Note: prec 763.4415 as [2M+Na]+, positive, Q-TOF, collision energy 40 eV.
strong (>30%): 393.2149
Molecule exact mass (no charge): 370.2256. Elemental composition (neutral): C22H30N2O3. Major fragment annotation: 393.2149 C22H30N2NaO3+. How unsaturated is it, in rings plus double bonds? 9.
